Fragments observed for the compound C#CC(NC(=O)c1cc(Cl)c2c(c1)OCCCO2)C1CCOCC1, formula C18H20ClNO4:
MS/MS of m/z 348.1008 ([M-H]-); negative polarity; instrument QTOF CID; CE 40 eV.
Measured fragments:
**mid-size peaks** 108.0453	131.0496	169.0538	170.0598	198.0546	212.0736	238.0880	256.0966	262.0623	281.0445
**big peaks** 143.0497	171.0444	207.0231	226.0858	292.0755	322.0873
CCS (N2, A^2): 190.4
